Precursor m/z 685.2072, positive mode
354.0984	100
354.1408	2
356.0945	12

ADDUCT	[2M+Na]+
FORMULA	C17H18ClN3O2
INSTRUMENT	Bruker timsTOF Pro 2
COLLISION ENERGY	40 eV
CCS	253.2
